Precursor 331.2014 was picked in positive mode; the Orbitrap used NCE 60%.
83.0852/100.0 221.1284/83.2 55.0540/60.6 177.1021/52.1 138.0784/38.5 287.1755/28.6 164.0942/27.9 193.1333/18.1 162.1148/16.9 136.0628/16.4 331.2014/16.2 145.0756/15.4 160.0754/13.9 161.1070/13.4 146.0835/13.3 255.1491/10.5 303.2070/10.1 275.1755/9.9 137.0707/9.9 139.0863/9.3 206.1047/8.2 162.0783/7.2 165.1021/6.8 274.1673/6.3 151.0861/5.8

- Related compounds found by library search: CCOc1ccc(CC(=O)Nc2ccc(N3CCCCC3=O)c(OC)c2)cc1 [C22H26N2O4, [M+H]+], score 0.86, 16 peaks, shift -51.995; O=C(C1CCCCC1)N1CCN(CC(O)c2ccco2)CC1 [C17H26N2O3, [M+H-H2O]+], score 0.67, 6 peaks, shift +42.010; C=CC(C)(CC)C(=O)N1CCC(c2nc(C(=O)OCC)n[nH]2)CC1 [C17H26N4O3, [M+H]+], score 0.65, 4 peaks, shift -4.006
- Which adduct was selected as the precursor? [M+H]+
- Theoretical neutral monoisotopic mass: 330.1943
- Deduce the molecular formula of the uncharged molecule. C19H26N2O3
- Precursor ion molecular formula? C19H27N2O3+
- Structural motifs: amide; lactam; methoxy; benzene ring
- SMILES: COc1cc(NC(=O)C2CCCCC2)ccc1N1CCCCC1=O
